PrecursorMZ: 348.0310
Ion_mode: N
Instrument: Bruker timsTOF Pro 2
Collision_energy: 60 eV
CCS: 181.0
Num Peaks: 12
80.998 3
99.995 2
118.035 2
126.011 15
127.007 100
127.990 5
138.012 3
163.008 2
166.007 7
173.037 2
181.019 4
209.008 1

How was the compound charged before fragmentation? [M-H]-. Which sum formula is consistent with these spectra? C16H13Cl2N3O2. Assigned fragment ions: 166.007 C8H5ClNO-, 127.007 C5H4ClN2-, 126.011 C6H5ClN-. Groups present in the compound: amide, lactam, benzene ring, pyridine, aryl chloride. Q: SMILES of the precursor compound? O=C(Nc1ccc(Cl)cn1)C1CC(=O)N(c2ccccc2Cl)C1. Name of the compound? 1-(2-chlorophenyl)-N-(5-chloropyridin-2-yl)-5-oxopyrrolidine-3-carboxamide.
